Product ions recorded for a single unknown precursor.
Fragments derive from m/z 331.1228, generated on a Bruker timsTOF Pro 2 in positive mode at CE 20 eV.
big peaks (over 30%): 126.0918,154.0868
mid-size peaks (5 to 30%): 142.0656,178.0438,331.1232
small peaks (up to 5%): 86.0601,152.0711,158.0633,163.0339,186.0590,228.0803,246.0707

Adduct [M+H]+ -> M = 331.1228 - 1.0073 = 330.1155 Da
My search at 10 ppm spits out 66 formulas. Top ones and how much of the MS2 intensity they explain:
C16H18N4O2S +1.4 ppm, 100%
C13H19FN4O3S -2.0 ppm, 100%
C14H23N2O3PS -3.6 ppm, 100%
C11H19ClN8S +4.0 ppm, 100%
Explained-intensity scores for C16H18N4O2S and C11H19ClN8S are indistinguishable; the molecular formula is C16H18N4O2S (+1.4 ppm, RDBE 10).
Going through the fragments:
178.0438 C8H8N3S+, loss of C8H11NO2
154.0868 C8H12NO2+, loss of C8H7N3S
152.0711 C8H10NO2+, loss of C8H9N3S
126.0918 C7H12NO+, loss of C9H7N3OS
Pieces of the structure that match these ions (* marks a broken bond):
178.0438 *Nc1nc(-c2ccccc2)ns1
154.0868 *C(=O)C(CC)N1CCCC1=O
152.0711 *C(=O)C(CC)N1CCCC1=O
126.0918 *C(CC)N1CCCC1=O
Best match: 2-(2-oxopyrrolidin-1-yl)-N-(3-phenyl-1,2,4-thiadiazol-5-yl)butanamide (C16H18N4O2S), SMILES c1ccc(-c2nsc(NC(=O)C(CC)N3CCCC3=O)n2)cc1
Stereochemistry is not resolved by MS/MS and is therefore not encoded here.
